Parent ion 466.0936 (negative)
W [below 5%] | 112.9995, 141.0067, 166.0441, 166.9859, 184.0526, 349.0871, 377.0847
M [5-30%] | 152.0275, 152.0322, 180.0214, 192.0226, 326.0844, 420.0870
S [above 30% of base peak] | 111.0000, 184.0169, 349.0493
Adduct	[M+HCOO]-
Formula	C20H21Cl2N3O3
Neutral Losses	CH2O2 (formic acid from the adduct) to 420.0870
Smiles	COc1ccc(Cl)cc1C(=O)N1CCN(C(C(N)=O)c2ccc(Cl)cc2)CC1
Instrument	Bruker timsTOF Pro 2
Collision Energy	40 eV
Ccs	210.7
